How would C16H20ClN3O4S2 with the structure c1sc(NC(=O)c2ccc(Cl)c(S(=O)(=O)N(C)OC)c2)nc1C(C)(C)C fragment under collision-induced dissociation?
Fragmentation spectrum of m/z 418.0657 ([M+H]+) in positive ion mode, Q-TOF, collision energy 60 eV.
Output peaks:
ms2 <- data.frame(mz_values = c(75.023, 109.992, 137.987, 138.995, 156.072, 157.079, 166.006, 202.956, 251.041, 261.025, 266.064, 276.048, 279.037, 293.051, 294.058, 295.053),
  intensity_values = c(4, 44, 100, 43, 5, 3, 7, 3, 6, 3, 15, 9, 6, 6, 3, 3),
  ann = c("C6H3+", "CH4NO3S+", NA, "C7H4ClO+", "C7H12N2S+", "C7H13N2S+", NA, "C7H4ClO3S+", NA, "C13H10ClN2S+", NA, NA, "C13H12ClN2OS+", "C14H14ClN2OS+", NA, NA))
